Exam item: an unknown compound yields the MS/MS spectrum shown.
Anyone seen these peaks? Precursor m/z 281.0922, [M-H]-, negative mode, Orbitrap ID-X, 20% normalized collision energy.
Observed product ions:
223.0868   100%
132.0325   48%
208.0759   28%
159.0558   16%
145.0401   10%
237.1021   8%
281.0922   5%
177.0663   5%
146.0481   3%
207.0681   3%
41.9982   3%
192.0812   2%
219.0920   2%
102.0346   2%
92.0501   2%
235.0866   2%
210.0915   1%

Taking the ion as [M-H]-, the neutral mass is 281.0922 + 1.0073 = 282.0995 Da.
Mass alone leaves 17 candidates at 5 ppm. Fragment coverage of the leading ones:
C10H15N6O2P +0.2 ppm, 94%
C9H11FN8O2 +2.0 ppm, 94%
C16H14N2O3 -3.4 ppm, 100%
C7H16FN6O3P -3.8 ppm, 99%
C8H16ClFN6O2 -4.4 ppm, 90%
Best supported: C16H14N2O3, mass error -3.4 ppm, RDBE 11.
Key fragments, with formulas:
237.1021 C15H13N2O-, loss of carbon dioxide (CO2)
223.0868 C14H11N2O-, loss of C2H2O2
208.0759 C14H10NO-, loss of C2H3NO2
177.0663 C9H9N2O2-, loss of C7H4O
159.0558 C9H7N2O-, loss of C7H6O2
145.0401 C8H5N2O-, loss of C8H8O2
132.0325 C7H4N2O-, loss of C9H9O2
This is bendazac (C16H14N2O3): O=C(O)COc1nn(Cc2ccccc2)c2ccccc12
Class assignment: Organoheterocyclic compounds > Benzopyrazoles > Indazoles
